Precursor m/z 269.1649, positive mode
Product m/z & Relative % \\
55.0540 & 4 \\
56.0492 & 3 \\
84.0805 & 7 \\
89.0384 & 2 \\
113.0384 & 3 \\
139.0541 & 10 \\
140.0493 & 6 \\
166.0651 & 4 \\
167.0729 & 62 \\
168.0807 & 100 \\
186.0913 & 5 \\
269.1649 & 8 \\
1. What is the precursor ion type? [M+H]+
2. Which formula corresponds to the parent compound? C17H20N2O
3. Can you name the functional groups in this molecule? secondary amine, benzene ring, pyridine, piperidine
4. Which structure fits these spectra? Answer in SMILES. c1ccc(C(OC2CCNCC2)c2ccccn2)cc1
5. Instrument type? Orbitrap ID-X, MSn scans merged into one pseudo-MS2
6. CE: stepped or merged NCE 20/30/40/60
